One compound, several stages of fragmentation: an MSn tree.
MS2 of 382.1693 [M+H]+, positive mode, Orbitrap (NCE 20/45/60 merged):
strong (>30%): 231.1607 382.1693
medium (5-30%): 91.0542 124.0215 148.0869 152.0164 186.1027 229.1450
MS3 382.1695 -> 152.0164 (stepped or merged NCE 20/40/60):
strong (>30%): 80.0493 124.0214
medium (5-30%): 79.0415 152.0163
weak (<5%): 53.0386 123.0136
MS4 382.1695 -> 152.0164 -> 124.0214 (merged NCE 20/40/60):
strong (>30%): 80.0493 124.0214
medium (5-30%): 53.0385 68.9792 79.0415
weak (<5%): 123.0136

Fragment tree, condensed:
C20H24N5OS+ -(C13H18N4)-> C7H6NOS+ -(CO)-> C6H6NS+
Q: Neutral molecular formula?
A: C20H23N5OS
Q: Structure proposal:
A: n1ccc(SCC(=O)N2CC3CN(c4ccc(C5CC5)nn4)CC3C2)cc1
